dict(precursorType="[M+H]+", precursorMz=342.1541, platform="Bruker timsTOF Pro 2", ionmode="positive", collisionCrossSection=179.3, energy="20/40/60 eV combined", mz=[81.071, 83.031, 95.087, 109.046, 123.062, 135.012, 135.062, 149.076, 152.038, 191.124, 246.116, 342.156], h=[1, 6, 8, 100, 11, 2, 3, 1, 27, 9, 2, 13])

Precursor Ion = C17H25FNO3S+
Formula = C17H24FNO3S
Rdbe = 6
Groups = amide; sulfone; benzene ring; aryl fluoride
Smiles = CCS(=O)(=O)CC(=O)NCC1(c2ccc(F)cc2)CCCCC1
